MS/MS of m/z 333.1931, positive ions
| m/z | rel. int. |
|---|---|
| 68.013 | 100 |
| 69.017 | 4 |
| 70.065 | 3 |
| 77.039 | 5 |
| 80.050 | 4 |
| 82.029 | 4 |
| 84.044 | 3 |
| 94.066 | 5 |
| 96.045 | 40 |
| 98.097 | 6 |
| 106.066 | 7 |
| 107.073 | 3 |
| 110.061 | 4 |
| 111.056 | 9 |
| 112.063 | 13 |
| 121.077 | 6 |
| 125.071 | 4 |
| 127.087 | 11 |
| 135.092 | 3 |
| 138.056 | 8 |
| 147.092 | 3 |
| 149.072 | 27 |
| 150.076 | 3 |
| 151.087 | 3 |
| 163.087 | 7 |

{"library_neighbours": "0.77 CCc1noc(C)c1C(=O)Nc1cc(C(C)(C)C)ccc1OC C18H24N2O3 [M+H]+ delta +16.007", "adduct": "[M+H]+", "neutral_mass": "332.1848", "candidate_formulas": "C9H26ClFN8O2 (+2.1 ppm), C17H24N4O3 (+3.0 ppm), C15H21FN8 (-4.5 ppm), C14H25F5N2O (-8.7 ppm); 24 CHNOPSFCl formulas within 10 ppm", "formula": "C17H24N4O3", "fragments": "149.072 C8H9N2O+, 96.045 C5H6NO+, 68.013 C3H2NO+", "rdbe": "8", "smiles": "CCc1noc(C)c1C(=O)N1CCCC1c1c(C)nn(C)c1OC", "name": "3-ethyl-4-[2-(5-methoxy-1,3-dimethyl-1H-pyrazol-4-yl)pyrrolidine-1-carbonyl]-5-methyl-1,2-oxazole", "instrument": "Bruker timsTOF Pro 2", "collision_energy": "60 eV", "ccs": "180.8"}
